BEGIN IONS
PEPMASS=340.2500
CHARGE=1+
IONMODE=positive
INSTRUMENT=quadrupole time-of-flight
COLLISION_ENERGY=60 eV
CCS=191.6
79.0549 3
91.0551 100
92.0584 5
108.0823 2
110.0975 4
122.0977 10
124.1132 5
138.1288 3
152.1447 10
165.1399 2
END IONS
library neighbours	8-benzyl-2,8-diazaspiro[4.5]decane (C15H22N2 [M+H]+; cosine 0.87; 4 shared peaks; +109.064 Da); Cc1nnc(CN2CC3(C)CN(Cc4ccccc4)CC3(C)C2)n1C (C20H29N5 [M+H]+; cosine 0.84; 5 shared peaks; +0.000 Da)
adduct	[M+H]+
formula	C20H29N5
fragments	152.1447 C10H18N+, 124.1132 C8H14N+, 122.0977 C8H12N+, 110.0975 C7H12N+, 91.0551 C7H7+
smiles	Cn1cnnc1CN1CCC2(CCN(Cc3ccccc3)CC2)CC1
